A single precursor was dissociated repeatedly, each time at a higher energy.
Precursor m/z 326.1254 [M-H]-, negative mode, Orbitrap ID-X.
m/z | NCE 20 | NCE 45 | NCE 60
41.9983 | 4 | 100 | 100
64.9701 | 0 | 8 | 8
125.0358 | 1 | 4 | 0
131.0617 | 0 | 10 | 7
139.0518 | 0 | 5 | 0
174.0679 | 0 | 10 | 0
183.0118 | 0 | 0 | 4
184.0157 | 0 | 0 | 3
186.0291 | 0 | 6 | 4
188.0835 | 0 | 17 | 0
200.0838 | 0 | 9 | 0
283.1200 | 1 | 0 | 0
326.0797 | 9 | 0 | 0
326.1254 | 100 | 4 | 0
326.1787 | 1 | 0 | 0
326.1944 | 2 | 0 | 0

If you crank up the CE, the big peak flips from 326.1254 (C16H16N5O3-) to 41.9983 (CNO-).
- Top-ranked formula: C16H17N5O3
- Structure, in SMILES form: C(=O)(c1ccc2c(c1)ncn2C)N1CCC2(C1)NC(=O)N(C)C2=O
